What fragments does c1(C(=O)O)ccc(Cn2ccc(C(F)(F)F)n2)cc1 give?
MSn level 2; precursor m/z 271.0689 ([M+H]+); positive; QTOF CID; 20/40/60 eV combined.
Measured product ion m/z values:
77.0390:18 | 79.0549:5 | 107.0495:67 | 135.0446:100
CCS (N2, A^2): 155.8
